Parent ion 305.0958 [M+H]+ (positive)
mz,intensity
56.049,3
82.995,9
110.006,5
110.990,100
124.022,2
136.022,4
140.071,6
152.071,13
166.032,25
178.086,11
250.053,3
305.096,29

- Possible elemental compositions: C15H16N2O3S (+1.2 ppm), C11H19ClF2O5 (-1.3 ppm), C10H23Cl2N2O2P (+3.6 ppm), C9H17N6O2PS (+4.6 ppm), C12H14F2N2O5 (+4.8 ppm); 31 CHNOPSFCl formulas within 5 ppm
- Proposed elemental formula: C15H16N2O3S
- Determine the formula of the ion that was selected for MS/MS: C15H17N2O3S+
- What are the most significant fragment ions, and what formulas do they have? 178.086 C10H12NO2+; 166.032 C8H8NOS+; 152.071 C8H10NO2+; 110.990 C5H3OS+; 82.995 C4H3S+
- Hydrogen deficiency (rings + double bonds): 9
- Report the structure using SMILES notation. Cc1cc(OC2CN(C(=O)c3cccs3)C2)cc(=O)n1C
- Which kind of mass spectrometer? Orbitrap ID-X, MSn scans merged into one pseudo-MS2
- Energy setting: merged NCE 20/30/40/60
